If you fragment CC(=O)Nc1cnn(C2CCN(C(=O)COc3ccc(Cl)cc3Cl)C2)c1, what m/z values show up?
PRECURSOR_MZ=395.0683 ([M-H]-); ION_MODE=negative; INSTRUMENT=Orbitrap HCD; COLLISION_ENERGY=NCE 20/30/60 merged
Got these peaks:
m/z:108.0197, I:7.6, id:C4H2N3O-; m/z:123.0429, I:4.7; m/z:124.0508, I:29.6, id:C5H6N3O-;
m/z:146.9377, I:15.8; m/z:160.9557, I:18.7, id:C6H3Cl2O-; m/z:193.1087, I:7.5, id:C9H13N4O-;
m/z:200.9505, I:100.0, id:C8H3Cl2O2-; m/z:249.0982, I:18.1, id:C11H13N4O3-; m/z:395.0674, I:7.7, id:C17H17Cl2N4O3-
